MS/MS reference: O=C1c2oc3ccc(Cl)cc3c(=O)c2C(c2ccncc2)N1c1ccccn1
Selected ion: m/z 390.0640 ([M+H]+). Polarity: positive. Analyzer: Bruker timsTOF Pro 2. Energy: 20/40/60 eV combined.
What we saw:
80.050 3
121.040 3
157.077 2
207.078 2
208.087 3
236.083 3
258.032 4
268.017 2
269.024 3
283.028 11
296.036 3
312.030 5
347.060 6
362.070 12
390.066 100
Collision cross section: 191.7
